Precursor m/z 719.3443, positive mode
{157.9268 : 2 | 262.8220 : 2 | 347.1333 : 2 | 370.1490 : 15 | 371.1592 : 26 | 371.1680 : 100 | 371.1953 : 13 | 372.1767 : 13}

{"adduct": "[2M+Na]+", "neutral_mass": "348.1762", "formula": "C18H22F2N4O", "instrument": "Bruker timsTOF Pro 2", "collision_energy": "20 eV", "ccs": "262.4"}
